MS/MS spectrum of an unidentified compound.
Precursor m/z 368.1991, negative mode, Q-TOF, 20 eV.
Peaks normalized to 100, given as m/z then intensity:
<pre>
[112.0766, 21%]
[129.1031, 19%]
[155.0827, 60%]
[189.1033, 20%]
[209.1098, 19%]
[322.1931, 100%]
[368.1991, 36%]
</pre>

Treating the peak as [M+HCOO]- leaves a neutral of 368.1991 - 44.9982 = 323.2009 Da.
Accurate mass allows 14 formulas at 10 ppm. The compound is C17H26FN3O2 (0.0 ppm, 6 rings plus double bonds).
So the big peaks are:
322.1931 C17H25FN3O2-, loss of formic acid from the adduct (CH2O2)
209.1098 C11H14FN2O-, loss of C7H13NO3
189.1033 C11H13N2O-, loss of C7H14FNO3
155.0827 C7H11N2O2-, loss of C11H16FNO2
129.1031 C6H13N2O-, loss of C12H14FNO3
112.0766 C6H10NO-, loss of C12H17FN2O3
Interpreted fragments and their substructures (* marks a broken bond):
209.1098 *NC(=O)NCC(C)(C)c1ccccc1F
189.1033 *NC(=O)NCC(C)(C)c1ccccc1*
155.0827 *C(=O)NCCC(=O)NC(C)C
129.1031 *NCCC(=O)NC(C)C
These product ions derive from CC(C)NC(=O)CCNC(=O)NCC(C)(C)c1ccccc1F, molecular formula C17H26FN3O2.
